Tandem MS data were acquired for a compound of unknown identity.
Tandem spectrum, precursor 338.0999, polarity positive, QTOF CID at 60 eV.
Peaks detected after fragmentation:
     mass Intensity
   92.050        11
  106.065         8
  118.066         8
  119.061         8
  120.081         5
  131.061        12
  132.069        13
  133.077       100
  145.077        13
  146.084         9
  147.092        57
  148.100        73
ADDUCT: [M+H]+
FORMULA: C15H19N3O2S2
SMILES: CN1CCN(Cc2csc(CS(C)(=O)=O)n2)c2ccccc21
NAME: 1-{[2-(methanesulfonylmethyl)-1,3-thiazol-4-yl]methyl}-4-methyl-1,2,3,4-tetrahydroquinoxaline
